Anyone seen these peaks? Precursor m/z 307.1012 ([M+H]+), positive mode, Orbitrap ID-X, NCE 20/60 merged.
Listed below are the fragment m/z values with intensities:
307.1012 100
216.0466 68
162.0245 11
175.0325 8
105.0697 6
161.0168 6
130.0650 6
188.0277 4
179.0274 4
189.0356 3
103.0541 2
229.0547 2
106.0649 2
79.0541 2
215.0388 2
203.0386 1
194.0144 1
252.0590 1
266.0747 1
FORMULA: C17H14N4S
GROUPS: benzene ring, thiophene, pyrimidine
SMILES: c1ccc(CCc2nc3nccc(-c4ccsc4)n3n2)cc1
NAME: EiM08-30574
